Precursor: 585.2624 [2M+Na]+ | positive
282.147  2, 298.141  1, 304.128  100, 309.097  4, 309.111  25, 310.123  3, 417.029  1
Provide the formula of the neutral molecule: C13H19N3O4. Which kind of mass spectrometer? Bruker timsTOF Pro 2. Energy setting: 20 eV. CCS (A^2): 227.7.
